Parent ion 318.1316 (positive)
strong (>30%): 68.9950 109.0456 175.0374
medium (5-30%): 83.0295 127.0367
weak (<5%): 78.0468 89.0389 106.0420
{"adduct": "[M+H]+", "neutral_mass": "317.1239", "formula": "C15H18F3NO3", "precursor_ion": "C15H19F3NO3+", "name": "6-{[4-(trifluoromethoxy)phenyl]methyl}-2,9-dioxa-6-azaspiro[4.5]decane", "smiles": "FC(F)(F)Oc1ccc(CN2CCOCC23CCOC3)cc1", "instrument": "Bruker timsTOF Pro 2", "collision_energy": "60 eV", "ccs": "169.1"}
